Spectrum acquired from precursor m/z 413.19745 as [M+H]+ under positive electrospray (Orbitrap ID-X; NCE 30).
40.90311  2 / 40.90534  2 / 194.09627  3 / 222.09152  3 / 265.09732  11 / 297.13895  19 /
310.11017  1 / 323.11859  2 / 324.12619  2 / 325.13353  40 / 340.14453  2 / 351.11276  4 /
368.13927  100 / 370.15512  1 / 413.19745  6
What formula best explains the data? C25H24N4O2. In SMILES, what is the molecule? CN(C)Cc1cccc(N=C(c2ccccc2)c2c(O)[nH]c3cc(C(N)=O)ccc23)c1.
